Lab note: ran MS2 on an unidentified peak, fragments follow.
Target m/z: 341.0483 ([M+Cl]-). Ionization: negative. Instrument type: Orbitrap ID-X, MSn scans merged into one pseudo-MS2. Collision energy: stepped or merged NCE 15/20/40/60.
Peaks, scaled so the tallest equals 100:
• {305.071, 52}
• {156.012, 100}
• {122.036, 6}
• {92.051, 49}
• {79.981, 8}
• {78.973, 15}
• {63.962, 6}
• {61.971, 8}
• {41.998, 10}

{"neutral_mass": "306.0787", "precursor_ion": "C13H14ClN4O3S-", "fragments": "305.071 C13H13N4O3S-; 156.012 C6H6NO2S-; 78.973 HNO2S-; 61.971 NOS-; 41.998 CNO-", "neutral_losses": "ClH (hydrogen chloride) to 305.071", "diagnostic_ions": "41.998 = cyanate", "formula": "C13H14N4O3S", "rdbe": "9", "groups": "amide; sulfonamide; benzene ring", "smiles": "O=C(NCCNS(=O)(=O)c1ccccc1)c1cnccn1"}
